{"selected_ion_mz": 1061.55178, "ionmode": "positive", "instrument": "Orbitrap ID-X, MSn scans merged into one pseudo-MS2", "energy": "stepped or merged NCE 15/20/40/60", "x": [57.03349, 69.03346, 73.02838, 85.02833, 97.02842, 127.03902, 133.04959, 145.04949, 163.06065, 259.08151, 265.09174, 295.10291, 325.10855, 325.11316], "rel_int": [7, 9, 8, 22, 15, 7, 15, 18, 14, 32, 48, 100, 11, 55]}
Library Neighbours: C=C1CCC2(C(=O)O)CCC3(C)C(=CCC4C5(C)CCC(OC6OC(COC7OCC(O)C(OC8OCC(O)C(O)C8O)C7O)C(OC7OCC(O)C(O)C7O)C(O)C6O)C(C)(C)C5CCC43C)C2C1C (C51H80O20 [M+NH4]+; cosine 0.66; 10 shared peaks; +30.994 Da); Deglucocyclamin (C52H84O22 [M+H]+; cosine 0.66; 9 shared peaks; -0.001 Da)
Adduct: [M+H]+
Neutral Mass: 1060.5454
Formula: C52H84O22
Fragments: 325.11316 C12H21O10+, 295.10291 C11H19O9+, 265.09174 C10H17O8+
Class: Prenol lipids / Terpene glycosides
Smiles: CC1(C)CCC2(C(=O)O)C(O)CC3(C)C(=CCC4C5(C)CCC(OC6OC(COC7OCC(O)C(O)C7OC7OCC(O)C(O)C7O)C(O)C(O)C6OC6OC(CO)C(O)C(O)C6O)C(C)(C)C5CCC43C)C2C1
Reported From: Pithecellobium dulce, Albizia inundata
